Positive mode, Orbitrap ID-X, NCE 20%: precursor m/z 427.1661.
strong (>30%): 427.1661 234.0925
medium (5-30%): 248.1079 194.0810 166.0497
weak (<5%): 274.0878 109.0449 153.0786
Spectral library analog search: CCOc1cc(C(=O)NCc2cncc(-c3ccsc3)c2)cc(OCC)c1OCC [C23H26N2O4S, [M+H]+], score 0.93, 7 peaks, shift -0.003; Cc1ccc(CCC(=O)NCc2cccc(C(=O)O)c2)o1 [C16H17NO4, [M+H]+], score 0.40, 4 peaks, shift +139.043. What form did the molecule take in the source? [M+H]+. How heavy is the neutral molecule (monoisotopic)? 426.1591. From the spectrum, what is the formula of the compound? C23H23FN2O5. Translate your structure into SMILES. COc1ccc(NC(=O)Cn2cc(OCc3ccccc3F)c(=O)cc2C)c(OC)c1.
